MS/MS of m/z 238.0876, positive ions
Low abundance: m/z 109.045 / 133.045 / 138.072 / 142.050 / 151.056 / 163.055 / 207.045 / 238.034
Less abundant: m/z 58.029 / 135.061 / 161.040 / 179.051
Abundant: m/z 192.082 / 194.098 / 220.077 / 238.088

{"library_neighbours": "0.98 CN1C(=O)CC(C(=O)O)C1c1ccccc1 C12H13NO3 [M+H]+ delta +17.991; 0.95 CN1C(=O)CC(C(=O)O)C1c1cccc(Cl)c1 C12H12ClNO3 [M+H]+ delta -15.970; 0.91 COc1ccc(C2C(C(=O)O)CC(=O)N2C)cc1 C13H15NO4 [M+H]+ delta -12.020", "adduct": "[M+H]+", "candidate_formulas": "C12H12FNO3 (+0.9 ppm), C10H14F3NS (+1.8 ppm), C7H16ClN5S (-4.9 ppm); 7 CHNOPSFCl formulas within 5 ppm", "formula": "C12H12FNO3", "fragments": "220.077 C12H11FNO2+, 194.098 C11H13FNO+, 192.082 C11H11FNO+", "smiles": "CN1C(=O)CC(C(=O)O)C1c1ccc(F)cc1", "instrument": "Orbitrap ID-X", "collision_energy": "20% (normalized)"}
